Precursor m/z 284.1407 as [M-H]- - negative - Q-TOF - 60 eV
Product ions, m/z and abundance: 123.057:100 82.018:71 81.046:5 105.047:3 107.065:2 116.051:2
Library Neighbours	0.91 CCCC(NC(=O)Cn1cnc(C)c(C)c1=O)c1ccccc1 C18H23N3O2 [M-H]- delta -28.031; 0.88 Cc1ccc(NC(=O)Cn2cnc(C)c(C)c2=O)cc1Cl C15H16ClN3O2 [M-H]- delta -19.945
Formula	C16H19N3O2
Precursor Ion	C16H18N3O2-
Fragments	123.057 C6H7N2O-; 81.046 C4H5N2-
Smiles	Cc1ccccc1CNC(=O)Cn1cnc(C)c(C)c1=O
Name	2-(4,5-dimethyl-6-oxo-1,6-dihydropyrimidin-1-yl)-N-[(2-methylphenyl)methyl]acetamide
